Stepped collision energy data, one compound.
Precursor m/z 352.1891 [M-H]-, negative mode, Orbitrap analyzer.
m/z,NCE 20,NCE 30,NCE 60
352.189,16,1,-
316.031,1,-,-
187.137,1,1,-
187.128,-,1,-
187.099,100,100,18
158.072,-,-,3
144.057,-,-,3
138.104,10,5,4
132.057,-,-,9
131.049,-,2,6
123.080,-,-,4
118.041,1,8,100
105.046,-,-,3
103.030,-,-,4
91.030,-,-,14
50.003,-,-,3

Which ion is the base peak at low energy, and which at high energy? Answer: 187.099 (C10H11N4-) and 118.041 (C6H4N3-), respectively.
Question: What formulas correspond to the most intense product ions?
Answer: 187.099 C10H11N4-, 118.041 C6H4N3-, 91.030 C5H3N2-
Question: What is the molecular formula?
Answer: C18H23N7O
Question: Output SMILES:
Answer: CCCc1cc(NC(=O)N2CCN(c3ccc(C#N)cn3)CC2)n(C)n1
